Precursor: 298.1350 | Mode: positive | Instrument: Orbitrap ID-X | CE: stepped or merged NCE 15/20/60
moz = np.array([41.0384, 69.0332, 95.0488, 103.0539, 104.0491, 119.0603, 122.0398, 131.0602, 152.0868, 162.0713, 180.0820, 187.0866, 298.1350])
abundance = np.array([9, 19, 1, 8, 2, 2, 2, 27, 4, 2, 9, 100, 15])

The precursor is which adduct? [M+H]+
Neutral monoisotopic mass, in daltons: 297.1277
Any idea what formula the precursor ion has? C17H17FN3O+
Label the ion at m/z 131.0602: C8H7N2+
Which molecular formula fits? C17H16FN3O
What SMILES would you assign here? c1ccc2cnn(CC(C)C(=O)Nc3ccc(F)cc3)c2c1
